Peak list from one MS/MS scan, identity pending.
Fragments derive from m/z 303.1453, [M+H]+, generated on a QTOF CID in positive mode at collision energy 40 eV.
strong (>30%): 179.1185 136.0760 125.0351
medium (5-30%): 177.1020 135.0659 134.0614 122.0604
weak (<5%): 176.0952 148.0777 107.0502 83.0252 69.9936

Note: [M+H]+ assumed; M = 303.1453 - 1.0073 = 302.1380 Da.
Formula: C15H18N4O3, +0.4 ppm, RDBE 9 (one of 33 candidates at 10 ppm).
Fragment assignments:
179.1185 C10H15N2O+, loss of C5H4N2O2
177.1020 C10H13N2O+, loss of C5H6N2O2
176.0952 C10H12N2O+, loss of C5H7N2O2
136.0760 C8H10NO+, loss of C7H9N3O2
135.0659 C6H7N4+, loss of C9H12O3
134.0614 C8H8NO+, loss of C7H11N3O2
125.0351 C5H5N2O2+, loss of C10H14N2O
122.0604 C7H8NO+, loss of C8H11N3O2
107.0502 C7H7O+, loss of C8H12N4O2
Proposed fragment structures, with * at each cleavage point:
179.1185 *N1CCN(c2cccc(O)c2)CC1
177.1020 *N1CCN(c2cccc(O)c2)CC1
176.0952 *N1CCN(c2cccc(O)c2)CC1
125.0351 *C(=O)Nc1cc(C)on1
Assigned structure Cc1cc(NC(=O)N2CCN(c3cccc(O)c3)CC2)no1; molecular formula C15H18N4O3.
